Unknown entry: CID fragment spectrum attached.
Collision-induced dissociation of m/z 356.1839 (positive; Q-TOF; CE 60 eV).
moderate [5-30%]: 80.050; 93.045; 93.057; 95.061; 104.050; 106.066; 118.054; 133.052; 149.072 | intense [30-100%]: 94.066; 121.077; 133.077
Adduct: [M+H]+
Formula: C17H21N7O2
Smiles: C(#N)c1nccnc1NCC1CC(=O)N(CCOC)C1c1cnn(C)c1
